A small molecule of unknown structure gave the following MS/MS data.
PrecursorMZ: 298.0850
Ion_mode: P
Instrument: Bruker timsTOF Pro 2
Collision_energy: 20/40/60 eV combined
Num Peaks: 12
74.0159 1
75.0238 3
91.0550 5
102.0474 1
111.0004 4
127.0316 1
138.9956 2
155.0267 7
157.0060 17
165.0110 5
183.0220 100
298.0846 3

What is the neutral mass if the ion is [M+H]+? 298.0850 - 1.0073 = 297.0777 Da.
46 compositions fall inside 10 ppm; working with C14H16ClNO4 (+3.2 ppm; RDBE 7).
Which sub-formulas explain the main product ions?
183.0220 C9H8ClO2+, loss of C5H9NO2
165.0110 C9H6ClO+, loss of C5H11NO3
157.0060 C7H6ClO2+, loss of C7H11NO2
155.0267 C8H8ClO+, loss of C6H9NO3
91.0550 C7H7+, loss of C7H10ClNO4; benzyl/tropylium
Annotation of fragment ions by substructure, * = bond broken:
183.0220 *Cc1cc(Cl)c2c(c1)OCCO2
ID: O=C(O)C1CCCN1Cc1cc(Cl)c2c(c1)OCCO2  FORMULA: C14H16ClNO4
